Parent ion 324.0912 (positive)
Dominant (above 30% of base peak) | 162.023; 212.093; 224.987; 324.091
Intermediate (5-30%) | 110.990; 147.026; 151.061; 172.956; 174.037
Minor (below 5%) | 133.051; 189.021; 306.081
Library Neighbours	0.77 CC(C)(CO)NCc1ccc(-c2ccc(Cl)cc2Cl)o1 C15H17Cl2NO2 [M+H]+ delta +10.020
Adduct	[M+H-H2O]+
Candidate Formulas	C7H19Cl2F2N7O2 (-0.1 ppm), C16H15N5O2S (-0.5 ppm), C15H17ClFN3O3 (+0.7 ppm), C16H21ClNO3P (-0.8 ppm), C10H18Cl2FN7O (+3.2 ppm); 38 CHNOPSFCl formulas within 5 ppm
Formula	C16H15N5O2S
Fragments	212.093 C11H10N5+, 174.037 C10H8NS+, 147.026 C9H7S+
Groups	alcohol; furan; thiophene; imidazole; pyrimidine
Smiles	c1csc(-c2ccc(C(O)CNc3ncnc4c3ncn4C)o2)c1
Instrument	Orbitrap ID-X
Collision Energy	stepped or merged NCE 15/20/30/60
